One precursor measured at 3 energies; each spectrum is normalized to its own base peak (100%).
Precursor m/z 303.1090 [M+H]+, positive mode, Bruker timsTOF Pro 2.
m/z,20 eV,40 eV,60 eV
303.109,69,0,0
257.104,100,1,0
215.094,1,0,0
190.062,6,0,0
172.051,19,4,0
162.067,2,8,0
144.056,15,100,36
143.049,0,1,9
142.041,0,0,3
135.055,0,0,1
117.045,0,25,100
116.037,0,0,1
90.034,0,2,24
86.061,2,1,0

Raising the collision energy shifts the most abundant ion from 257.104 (C13H13N4O2+) to 117.045 (C7H5N2+).
Q: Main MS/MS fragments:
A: 257.104 C13H13N4O2+; 172.051 C9H6N3O+; 144.056 C8H6N3+; 117.045 C7H5N2+; 90.034 C6H4N+
Q: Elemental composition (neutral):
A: C14H14N4O4
Q: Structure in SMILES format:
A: O=C(O)C1CN(C(=O)c2cccc(-n3cccn3)n2)CCO1
Q: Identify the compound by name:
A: 4-[6-(1H-pyrazol-1-yl)pyridine-2-carbonyl]morpholine-2-carboxylic acid
